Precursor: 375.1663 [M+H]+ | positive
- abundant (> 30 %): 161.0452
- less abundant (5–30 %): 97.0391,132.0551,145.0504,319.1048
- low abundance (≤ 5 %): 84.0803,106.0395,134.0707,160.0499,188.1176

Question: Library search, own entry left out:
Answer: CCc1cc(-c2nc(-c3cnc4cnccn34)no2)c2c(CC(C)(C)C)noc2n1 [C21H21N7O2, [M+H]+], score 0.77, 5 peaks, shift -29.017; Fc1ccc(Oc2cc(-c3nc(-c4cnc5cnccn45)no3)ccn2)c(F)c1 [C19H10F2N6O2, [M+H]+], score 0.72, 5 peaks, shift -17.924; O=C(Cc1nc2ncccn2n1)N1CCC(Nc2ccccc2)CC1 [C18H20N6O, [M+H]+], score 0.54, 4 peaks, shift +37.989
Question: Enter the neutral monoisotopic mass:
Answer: 374.1604
Question: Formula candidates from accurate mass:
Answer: C16H30ClF2O3P (+0.3 ppm), C20H29Cl2FO (+2.9 ppm), C19H29ClFO2P (+3.3 ppm), C13H31ClN4O2S2 (+3.5 ppm), C19H18N8O (-3.6 ppm); 46 CHNOPSFCl formulas within 5 ppm
Question: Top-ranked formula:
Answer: C19H18N8O
Question: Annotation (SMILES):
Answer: CCC(C)n1ncc2c(-c3nc(-c4cnc5cnccn45)no3)cc(C)nc21
Question: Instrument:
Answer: Orbitrap ID-X
Question: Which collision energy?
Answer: NCE 60%
